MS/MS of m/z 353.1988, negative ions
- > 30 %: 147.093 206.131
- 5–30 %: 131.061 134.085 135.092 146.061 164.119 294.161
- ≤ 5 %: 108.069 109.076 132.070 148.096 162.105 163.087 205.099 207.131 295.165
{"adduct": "[M-H]-", "neutral_mass": "354.2056", "formula": "C20H26N4O2", "fragments": "294.161 C18H20N3O-; 206.131 C11H16N3O-; 164.119 C9H14N3-; 147.093 C9H11N2-; 146.061 C9H8NO-; 135.092 C8H11N2-; 134.085 C8H10N2-; 131.061 C8H7N2-", "smiles": "CC(=O)NC(CC(=O)N1CCCC1c1c(C)n[nH]c1C)c1ccccc1", "instrument": "Bruker timsTOF Pro 2", "collision_energy": "40 eV", "ccs": "184.3"}
